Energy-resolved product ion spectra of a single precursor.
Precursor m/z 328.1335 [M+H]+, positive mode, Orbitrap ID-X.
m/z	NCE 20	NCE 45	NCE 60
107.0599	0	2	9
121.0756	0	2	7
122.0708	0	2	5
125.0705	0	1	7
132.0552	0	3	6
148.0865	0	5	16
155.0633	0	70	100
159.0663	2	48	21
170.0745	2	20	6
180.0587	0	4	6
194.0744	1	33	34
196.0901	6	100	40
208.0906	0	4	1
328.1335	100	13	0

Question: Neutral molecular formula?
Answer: C15H17N7S
Question: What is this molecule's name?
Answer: 3-(3-{methyl[6-methyl-2-(methylsulfanyl)pyrimidin-4-yl]amino}azetidin-1-yl)pyrazine-2-carbonitrile
Question: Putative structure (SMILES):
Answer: CSc1nc(C)cc(N(C)C2CN(c3nccnc3C#N)C2)n1
